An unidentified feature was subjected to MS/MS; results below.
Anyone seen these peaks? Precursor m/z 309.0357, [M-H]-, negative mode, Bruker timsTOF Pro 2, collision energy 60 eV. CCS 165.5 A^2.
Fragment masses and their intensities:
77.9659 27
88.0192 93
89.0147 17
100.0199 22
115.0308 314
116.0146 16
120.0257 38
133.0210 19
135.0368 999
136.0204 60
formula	C13H11FN2O4S
smiles	C1(C(=O)O)C=CC(NS(=O)(=O)c2ccc(C#N)c(F)c2)C1
